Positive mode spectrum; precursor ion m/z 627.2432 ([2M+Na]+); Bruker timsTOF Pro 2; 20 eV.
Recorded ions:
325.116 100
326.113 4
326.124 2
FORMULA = C16H18N2O4
PRECURSOR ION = C32H36N4NaO8+
